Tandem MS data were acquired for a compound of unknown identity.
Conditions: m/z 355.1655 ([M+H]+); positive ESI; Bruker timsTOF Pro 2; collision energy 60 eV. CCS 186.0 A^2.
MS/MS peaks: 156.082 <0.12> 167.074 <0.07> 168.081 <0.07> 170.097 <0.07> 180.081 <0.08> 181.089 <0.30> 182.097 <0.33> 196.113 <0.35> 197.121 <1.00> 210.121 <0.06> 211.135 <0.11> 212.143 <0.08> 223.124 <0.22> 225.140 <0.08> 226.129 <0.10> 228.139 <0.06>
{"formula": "C20H22N2O4", "smiles": "n1c(C2CC2)cc(C(=O)N2CCOC(C(=O)O)C2)c2cc(C)cc(C)c12"}
